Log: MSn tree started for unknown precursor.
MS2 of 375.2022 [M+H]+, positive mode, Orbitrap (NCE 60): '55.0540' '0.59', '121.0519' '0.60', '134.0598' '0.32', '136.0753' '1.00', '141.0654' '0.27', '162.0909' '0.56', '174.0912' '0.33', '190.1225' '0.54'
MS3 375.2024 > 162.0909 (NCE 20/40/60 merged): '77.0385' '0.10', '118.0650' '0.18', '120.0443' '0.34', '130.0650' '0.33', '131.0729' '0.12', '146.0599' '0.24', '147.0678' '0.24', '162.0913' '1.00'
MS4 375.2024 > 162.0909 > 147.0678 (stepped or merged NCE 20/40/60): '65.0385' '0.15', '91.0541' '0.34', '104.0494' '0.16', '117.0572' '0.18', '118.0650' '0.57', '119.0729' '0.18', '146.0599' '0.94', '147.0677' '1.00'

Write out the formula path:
C19H27N4O4+ -(C9H15N3O3)-> C10H12NO+ -(CH3)-> C9H9NO+
{"formula": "C19H26N4O4", "smiles": "COc1ccccc1N1CCC(NC(=O)CN2C(=O)NC(C)(C)C2=O)CC1"}
